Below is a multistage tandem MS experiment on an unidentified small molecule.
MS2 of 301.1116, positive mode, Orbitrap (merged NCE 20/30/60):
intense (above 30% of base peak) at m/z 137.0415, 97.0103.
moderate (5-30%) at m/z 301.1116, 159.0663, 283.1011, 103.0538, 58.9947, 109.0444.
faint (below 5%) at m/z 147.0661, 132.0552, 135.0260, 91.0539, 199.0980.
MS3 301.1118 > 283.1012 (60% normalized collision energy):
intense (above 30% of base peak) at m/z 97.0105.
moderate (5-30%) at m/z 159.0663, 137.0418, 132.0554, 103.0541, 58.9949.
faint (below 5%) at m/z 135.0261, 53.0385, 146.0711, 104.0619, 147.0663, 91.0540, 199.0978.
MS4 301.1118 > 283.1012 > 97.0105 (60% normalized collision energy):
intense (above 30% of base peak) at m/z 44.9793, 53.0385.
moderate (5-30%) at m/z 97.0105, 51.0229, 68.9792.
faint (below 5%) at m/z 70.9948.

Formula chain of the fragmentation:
C15H17N4OS+ -(H2O)-> C15H15N4S+ -(C10H10N4)-> C5H5S+
adduct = [M+H]+
formula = C15H16N4OS
smiles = CC(O)(CNc1ncnc2cnccc12)Cc1ccsc1
